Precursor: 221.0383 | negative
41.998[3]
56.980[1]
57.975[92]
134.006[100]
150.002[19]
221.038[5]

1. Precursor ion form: [M-H]-
2. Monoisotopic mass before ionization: 222.0463
3. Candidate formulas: C5H11ClN6S (+0.6 ppm), C8H12FO4P (-0.7 ppm), C7H8F2N2O4 (+1.6 ppm), C10H10N2O2S (-3.3 ppm), C8H4F2N6 (-4.4 ppm); 9 CHNOPSFCl formulas within 5 ppm
4. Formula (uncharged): C10H10N2O2S
5. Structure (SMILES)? C(C(=O)O)N(C)c1nc2ccccc2s1
6. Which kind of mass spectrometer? Orbitrap ID-X, MSn scans merged into one pseudo-MS2
7. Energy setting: NCE 15/20/40/60 merged
